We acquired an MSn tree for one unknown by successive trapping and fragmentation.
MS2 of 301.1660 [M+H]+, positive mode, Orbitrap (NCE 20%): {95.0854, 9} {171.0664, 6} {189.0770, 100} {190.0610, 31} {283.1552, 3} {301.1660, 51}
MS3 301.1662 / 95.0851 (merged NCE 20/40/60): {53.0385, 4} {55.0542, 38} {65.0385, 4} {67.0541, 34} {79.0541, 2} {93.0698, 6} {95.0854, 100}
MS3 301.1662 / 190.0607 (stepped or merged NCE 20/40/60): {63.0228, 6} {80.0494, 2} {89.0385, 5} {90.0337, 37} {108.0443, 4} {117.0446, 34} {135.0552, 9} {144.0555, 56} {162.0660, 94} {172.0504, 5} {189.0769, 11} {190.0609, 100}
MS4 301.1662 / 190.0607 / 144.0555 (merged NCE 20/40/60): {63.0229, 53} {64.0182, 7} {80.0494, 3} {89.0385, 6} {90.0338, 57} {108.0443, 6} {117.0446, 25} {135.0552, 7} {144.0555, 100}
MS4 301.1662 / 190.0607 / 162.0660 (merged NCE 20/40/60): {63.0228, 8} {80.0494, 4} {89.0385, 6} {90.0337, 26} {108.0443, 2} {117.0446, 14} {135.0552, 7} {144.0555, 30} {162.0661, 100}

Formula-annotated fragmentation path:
C16H21N4O2+, minus C9H10N4O2 gives C7H11+
Q: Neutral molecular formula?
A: C16H20N4O2
Q: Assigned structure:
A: O=C(NC1CCC(CO)CC1)c1ccc(-c2cn[nH]c2)cn1
